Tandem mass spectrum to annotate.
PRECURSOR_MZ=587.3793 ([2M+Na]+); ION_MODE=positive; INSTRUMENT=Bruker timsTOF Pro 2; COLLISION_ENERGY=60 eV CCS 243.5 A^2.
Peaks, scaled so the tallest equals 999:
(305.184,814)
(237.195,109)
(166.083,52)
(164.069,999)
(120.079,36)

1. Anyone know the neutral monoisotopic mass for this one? 282.1943
2. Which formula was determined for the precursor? C30H52N4NaO6+
3. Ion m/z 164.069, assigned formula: C7H11NNaO2+
4. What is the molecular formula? C15H26N2O3
5. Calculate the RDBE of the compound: 4
6. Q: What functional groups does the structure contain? carboxylic acid; amide; tertiary amine; piperidine
7. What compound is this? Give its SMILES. CN(C(=O)CN1CCCCC1C(=O)O)C1CCCCC1
